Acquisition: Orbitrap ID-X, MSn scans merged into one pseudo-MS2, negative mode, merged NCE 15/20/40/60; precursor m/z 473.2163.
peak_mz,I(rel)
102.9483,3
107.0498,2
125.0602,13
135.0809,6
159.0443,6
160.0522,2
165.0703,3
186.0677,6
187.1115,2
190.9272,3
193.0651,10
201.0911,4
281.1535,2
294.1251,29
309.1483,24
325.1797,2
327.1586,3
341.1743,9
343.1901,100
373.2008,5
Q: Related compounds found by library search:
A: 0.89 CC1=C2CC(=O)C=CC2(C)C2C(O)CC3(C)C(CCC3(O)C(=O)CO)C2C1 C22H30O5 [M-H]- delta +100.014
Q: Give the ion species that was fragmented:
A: [M-H]-
Q: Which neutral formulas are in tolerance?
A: C22H36ClFN4O2S (+0.9 ppm), C20H32F6N4S (-3.4 ppm), C26H34O8 (-3.8 ppm), C23H34F3N2O3P (-4.9 ppm); 102 CHNOPSFCl formulas within 5 ppm
Q: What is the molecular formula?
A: C26H34O8
Q: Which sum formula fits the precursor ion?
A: C26H33O8-
Q: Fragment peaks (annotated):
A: 343.1901 C21H27O4-; 341.1743 C21H25O4-; 309.1483 C20H21O3-; 294.1251 C19H18O3-; 186.0677 C12H10O2-; 159.0443 C10H7O2-; 135.0809 C9H11O-; 125.0602 C7H9O2-
Q: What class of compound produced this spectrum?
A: Steroids and steroid derivatives / Pregnane steroids
Q: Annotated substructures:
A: carboxylic acid, ester, ketone, alcohol, steroid-type tetracycle
Q: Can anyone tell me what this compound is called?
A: Methylprednisolone hemisuccinate
Q: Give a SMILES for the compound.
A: CC1CC2C(C(O)CC3(C)C2CCC3(O)C(=O)COC(=O)CCC(=O)O)C2(C)C=CC(=O)C=C12
